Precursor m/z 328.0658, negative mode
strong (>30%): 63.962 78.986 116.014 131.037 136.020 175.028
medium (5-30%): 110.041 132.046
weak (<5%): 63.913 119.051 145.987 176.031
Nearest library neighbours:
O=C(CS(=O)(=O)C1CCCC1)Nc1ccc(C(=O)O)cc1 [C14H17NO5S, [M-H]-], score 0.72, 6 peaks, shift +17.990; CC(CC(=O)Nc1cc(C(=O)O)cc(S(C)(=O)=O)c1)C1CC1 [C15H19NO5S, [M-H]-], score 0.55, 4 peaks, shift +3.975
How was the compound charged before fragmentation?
[M-H]-
Candidate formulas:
C14H16FNO5S (-0.7 ppm), C8H20N5O3PS2 (-4.4 ppm), C15H12FN5OS (-4.8 ppm); 74 CHNOPSFCl formulas within 10 ppm
Formula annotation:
C14H16FNO5S
Fragment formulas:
136.020 C7H3FNO-, 132.046 C8H6NO-, 131.037 C8H5NO-, 116.014 C7H2NO-, 110.041 C6H5FN-, 78.986 CH3O2S-, 63.962 O2S-
Substructures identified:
carboxylic acid; amide; sulfone; benzene ring; aryl fluoride
Structure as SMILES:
C(C(=O)Nc1cc(C(=O)O)ccc1F)S(=O)(=O)C1CCCC1
Instrument:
Bruker timsTOF Pro 2
CE:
60 eV
CCS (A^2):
172.3
